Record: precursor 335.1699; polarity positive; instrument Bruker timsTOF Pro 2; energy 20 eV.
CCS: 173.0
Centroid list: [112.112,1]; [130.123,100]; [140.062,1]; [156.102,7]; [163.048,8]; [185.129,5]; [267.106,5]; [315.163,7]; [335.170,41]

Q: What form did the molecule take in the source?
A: [M+H]+
Q: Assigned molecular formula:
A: C14H21F3N4O2
Q: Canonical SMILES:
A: CCC1(C)CN(C(=O)NCc2cn(C)nc2C(F)(F)F)CCO1
